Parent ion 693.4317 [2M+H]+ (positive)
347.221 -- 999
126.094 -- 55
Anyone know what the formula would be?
C17H26N6O2
Moieties:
amide, tertiary amine, morpholine, imidazole, pyrazole
Tentative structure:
CCN1CCOC(CNC(=O)Cc2cc(C)[nH]n2)C1c1cncn1C
Instrument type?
Bruker timsTOF Pro 2
Collision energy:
20 eV
